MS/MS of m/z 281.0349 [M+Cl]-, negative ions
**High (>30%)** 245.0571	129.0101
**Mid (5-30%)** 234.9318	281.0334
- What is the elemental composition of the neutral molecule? C9H11FN2O5
- Which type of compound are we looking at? Pyrimidine nucleosides / Pyrimidine 2-deoxyribonucleosides
- 2D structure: O=c1[nH]c(=O)n(C2CC(O)C(CO)O2)cc1F
- Name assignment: floxuridine
- Instrument: Orbitrap ID-X
- CE: 15% (normalized)
